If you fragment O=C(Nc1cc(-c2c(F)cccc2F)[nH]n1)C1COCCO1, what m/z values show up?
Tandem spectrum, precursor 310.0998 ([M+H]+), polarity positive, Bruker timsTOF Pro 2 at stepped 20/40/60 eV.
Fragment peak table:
weak (≤ 5 %): 142.046 149.052 152.031 166.045 193.057 248.063 [C12H8F2N3O+]
medium (5–30 %): 87.044 [C4H7O2+] 127.036 154.046 179.042 [C9H5F2N2+] 206.052 [C10H6F2N3+] 222.048 [C10H6F2N3O+]
strong (> 30 %): 196.069 [C9H8F2N3+] 310.100 [C14H14F2N3O3+]
CCS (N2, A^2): 168.1
